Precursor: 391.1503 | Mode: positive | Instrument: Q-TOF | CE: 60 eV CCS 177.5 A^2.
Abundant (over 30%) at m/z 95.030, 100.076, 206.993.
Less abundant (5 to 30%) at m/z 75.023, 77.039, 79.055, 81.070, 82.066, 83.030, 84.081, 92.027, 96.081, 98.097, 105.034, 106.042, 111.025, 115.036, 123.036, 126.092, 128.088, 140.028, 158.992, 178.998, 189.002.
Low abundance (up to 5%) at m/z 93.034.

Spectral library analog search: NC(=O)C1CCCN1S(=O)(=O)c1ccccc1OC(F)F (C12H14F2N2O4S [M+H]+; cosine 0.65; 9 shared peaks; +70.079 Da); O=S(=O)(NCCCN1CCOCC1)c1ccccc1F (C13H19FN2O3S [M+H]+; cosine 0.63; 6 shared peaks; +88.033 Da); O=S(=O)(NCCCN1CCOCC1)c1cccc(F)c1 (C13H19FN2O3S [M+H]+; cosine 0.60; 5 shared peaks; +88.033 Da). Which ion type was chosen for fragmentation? [M+H]+. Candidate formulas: C17H24F2N2O4S (+1.4 ppm), C16H26N2O7S (-7.8 ppm), C11H25Cl2FN8O2 (-8.0 ppm); 138 CHNOPSFCl formulas within 10 ppm. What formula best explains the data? C17H24F2N2O4S. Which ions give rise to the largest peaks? 206.993 C7H5F2O3S+; 126.092 C7H12NO+; 100.076 C5H10NO+. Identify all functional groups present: tertiary amine; sulfonamide; benzene ring; piperidine; morpholine. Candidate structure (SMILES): O=S(=O)(c1ccccc1OC(F)F)N1CCCCC1CN1CCOCC1. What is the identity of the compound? 4-({1-[2-(difluoromethoxy)benzenesulfonyl]piperidin-2-yl}methyl)morpholine.
